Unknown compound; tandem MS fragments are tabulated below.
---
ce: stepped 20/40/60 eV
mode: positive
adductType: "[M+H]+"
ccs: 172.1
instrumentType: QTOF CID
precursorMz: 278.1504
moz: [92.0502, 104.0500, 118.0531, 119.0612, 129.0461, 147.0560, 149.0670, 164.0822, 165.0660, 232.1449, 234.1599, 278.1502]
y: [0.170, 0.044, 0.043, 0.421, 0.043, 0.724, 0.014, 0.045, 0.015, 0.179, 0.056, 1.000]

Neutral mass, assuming [M+H]+: 278.1504 - 1.0073 = 277.1431 Da.
Formula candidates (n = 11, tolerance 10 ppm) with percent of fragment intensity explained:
C14H19N3O3 +1.7 ppm, 99%
C12H24NO4P -4.2 ppm, 78%
C12H16FN7 -7.2 ppm, 95%
m/z 234.1599: C13H20N3O+ (C14H19N3O3); unassigned (C12H16FN7).
Top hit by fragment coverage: C14H19N3O3 [+1.7 ppm, RDBE 7]
Fragments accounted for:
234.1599 C13H20N3O+, loss of carbon dioxide (CO2)
232.1449 C13H18N3O+, loss of formic acid (or H2O + CO) (CH2O2)
164.0822 C8H10N3O+, loss of C6H10O2
147.0560 C8H7N2O+, loss of C6H13NO2
129.0461 C8H5N2+, loss of C6H15NO3
119.0612 C7H7N2+, loss of C7H13NO3
118.0531 C7H6N2+, loss of C7H14NO3
104.0500 C7H6N+, loss of C7H14N2O3
92.0502 C6H6N+, loss of C8H14N2O3
For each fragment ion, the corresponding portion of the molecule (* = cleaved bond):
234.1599 *C(CC(C)C)NC(=O)c1ccnc2c1CCN2
232.1449 *C(CC(C)C)NC(=O)c1ccnc2c1CCN2
164.0822 *NC(=O)c1ccnc2c1CCN2
147.0560 *C(=O)c1ccnc2c1CCN2
Taken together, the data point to (2R)-4-methyl-2-({1H,2H,3H-pyrrolo[2,3-b]pyridin-4-yl}formamido)pentanoic acid (C14H19N3O3; c1(C(=O)NC(CC(C)C)C(=O)O)ccnc2c1CCN2).
Stereo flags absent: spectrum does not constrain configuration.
